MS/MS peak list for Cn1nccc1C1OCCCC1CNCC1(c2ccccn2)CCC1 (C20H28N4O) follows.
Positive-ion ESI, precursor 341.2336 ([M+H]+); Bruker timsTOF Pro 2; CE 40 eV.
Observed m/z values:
mz <- c(95.061, 106.066, 134.097, 146.097, 147.094, 165.103, 175.124, 179.119)
intensity <- c(92, 47, 63, 94, 35, 100, 53, 86)
annotation <- c("C5H7N2+", "C7H8N+", "C9H12N+", "C10H12N+", "C9H11N2+", "C9H13N2O+", "C11H15N2+", "C10H15N2O+")
Ion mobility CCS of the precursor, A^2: 179.8
